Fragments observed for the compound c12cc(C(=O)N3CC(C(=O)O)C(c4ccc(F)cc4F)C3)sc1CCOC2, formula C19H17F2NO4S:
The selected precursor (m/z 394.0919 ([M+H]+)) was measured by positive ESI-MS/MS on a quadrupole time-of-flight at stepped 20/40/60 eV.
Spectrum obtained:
109.0111 11 C6H5S+
137.0059 52 C7H5OS+
167.0168 100
210.0731 3 C11H10F2NO+
376.0825 2 C19H16F2NO3S+
394.0922 38 C19H18F2NO4S+
CCS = 189.5
